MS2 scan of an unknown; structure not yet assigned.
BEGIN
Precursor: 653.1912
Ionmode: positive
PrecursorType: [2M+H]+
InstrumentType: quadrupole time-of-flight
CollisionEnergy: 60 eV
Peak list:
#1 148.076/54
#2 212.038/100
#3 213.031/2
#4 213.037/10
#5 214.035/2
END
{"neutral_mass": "326.0936", "fragments": "212.038 C9H10NO3S+, 148.076 C9H10NO+", "formula": "C14H18N2O5S", "groups": "ester, amide, sulfonamide, benzene ring", "smiles": "C=CCNC(=O)COC(=O)c1ccc(S(=O)(=O)N(C)C)cc1"}
